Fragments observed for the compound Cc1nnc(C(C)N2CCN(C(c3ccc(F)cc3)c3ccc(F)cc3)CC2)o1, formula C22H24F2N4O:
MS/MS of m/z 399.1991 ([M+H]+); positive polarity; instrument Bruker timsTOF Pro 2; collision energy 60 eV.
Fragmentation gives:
# LARGE (30-100%)
183.061 203.068
# MEDIUM (5-30%)
113.108 201.052
# SMALL (0-5%)
170.053 188.044
